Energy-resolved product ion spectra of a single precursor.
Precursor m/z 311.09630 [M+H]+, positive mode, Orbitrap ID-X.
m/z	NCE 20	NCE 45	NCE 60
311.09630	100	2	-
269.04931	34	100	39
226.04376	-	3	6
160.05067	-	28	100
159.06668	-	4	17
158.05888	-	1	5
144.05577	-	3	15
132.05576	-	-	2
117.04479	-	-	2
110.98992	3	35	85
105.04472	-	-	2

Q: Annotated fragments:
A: 269.04931 C13H9N4OS+, 159.06668 C8H7N4+
Q: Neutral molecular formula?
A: C16H14N4OS
Q: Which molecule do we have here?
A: 1-(PROPAN-2-YL)-6-[5-(THIOPHEN-2-YL)-1,2,4-OXADIAZOL-3-YL]-1H-1,3-BENZODIAZOLE
Q: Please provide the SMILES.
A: c1cc(-c2noc(-c3cccs3)n2)cc2c1ncn2C(C)C
